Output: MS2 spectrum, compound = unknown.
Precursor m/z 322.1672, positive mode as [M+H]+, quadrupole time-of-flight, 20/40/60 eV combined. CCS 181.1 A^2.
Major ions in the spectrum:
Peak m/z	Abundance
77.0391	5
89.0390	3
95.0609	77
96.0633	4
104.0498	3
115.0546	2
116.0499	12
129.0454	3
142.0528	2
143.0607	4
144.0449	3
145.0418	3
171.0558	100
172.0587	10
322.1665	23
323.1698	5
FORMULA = C18H19N5O
SMILES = c1cccc(-n2cc(C(=O)N(Cc3nccn3C)C3CC3)cn2)c1
NAME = N-cyclopropyl-N-[(1-methyl-1H-imidazol-2-yl)methyl]-1-phenyl-1H-pyrazole-4-carboxamide
